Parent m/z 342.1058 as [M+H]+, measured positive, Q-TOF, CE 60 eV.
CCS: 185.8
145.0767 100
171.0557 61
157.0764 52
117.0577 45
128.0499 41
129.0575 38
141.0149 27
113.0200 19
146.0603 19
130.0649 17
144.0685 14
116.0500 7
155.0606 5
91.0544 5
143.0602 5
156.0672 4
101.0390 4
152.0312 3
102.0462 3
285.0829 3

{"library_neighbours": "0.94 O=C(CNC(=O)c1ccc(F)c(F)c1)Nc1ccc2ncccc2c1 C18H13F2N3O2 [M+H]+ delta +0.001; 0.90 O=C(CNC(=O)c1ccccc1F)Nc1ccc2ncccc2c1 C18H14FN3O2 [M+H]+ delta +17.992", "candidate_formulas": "C13H16F5N3S (0.0 ppm), C18H13F2N3O2 (+2.8 ppm), C10H21Cl2N7S (+8.5 ppm); 81 CHNOPSFCl formulas within 10 ppm", "formula": "C18H13F2N3O2", "precursor_ion": "C18H14F2N3O2+", "smiles": "O=C(CNC(=O)c1cc(F)cc(F)c1)Nc1ccc2ncccc2c1"}
